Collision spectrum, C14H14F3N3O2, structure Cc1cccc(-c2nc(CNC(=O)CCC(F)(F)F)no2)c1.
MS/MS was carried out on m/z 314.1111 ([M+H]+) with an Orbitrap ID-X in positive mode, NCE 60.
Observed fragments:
51.004	24	CHF2+
56.013	61	C2H2NO+
65.038	50
75.024	49
77.019	519	C3H3F2+
91.054	637	C7H7+
109.064	498
117.057	21
118.065	28
119.049	999
119.060	205	C7H7N2+
125.020	167	C4H4F3O+
143.073	181
